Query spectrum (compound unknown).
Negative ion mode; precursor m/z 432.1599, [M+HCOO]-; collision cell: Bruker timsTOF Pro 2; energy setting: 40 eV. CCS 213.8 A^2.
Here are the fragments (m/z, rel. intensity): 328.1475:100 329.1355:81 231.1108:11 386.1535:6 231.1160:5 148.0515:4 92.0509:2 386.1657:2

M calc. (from [M+HCOO]-): 432.1599 - 44.9982 = 387.1617 Da
Accurate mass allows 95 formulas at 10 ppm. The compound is C20H25N3O3S (+0.1 ppm, 10 rings plus double bonds).
Product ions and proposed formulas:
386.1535 C20H24N3O3S-, loss of formic acid from the adduct (CH2O2)
329.1355 C18H21N2O2S-, loss of C3H5NO3
328.1475 C18H22N3OS-, loss of C3H4O4
Formula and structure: C20H25N3O3S; NC(=O)COc1ccc(C(=O)NCC2CCN(Cc3cccs3)CC2)cc1
